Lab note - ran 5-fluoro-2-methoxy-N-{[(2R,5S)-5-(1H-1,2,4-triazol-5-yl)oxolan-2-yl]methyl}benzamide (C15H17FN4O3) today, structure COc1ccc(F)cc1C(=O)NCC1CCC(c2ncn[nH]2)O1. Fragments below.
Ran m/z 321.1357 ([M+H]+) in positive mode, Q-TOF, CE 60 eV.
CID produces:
+++ > 30 % at m/z 95.0301 110.0172 138.0119 153.0354.
++ 5–30 % at m/z 75.0242 77.0396 82.0225 97.0460.
+ ≤ 5 % at m/z 74.0165 81.0146 98.0359 108.0565 123.0360 125.0407 134.0716.
